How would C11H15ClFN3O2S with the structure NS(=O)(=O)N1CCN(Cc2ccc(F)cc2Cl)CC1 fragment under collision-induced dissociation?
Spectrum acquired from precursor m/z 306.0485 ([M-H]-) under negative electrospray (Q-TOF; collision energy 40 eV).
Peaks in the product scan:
```
77.965/0.40
78.973/1.00
79.981/0.27
306.046/0.09
```
CCS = 172.7
